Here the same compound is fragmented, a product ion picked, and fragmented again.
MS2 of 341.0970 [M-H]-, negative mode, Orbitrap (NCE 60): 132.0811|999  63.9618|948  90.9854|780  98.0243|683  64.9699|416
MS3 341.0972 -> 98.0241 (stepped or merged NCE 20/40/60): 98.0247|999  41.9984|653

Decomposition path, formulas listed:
C15H18FN2O4S- -(C11H14FNO2S)-> C4H4NO2-
{"formula": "C15H19FN2O4S", "smiles": "CC(=O)NCC(=O)N1CCC(c2ccccc2F)S(=O)(=O)CC1"}
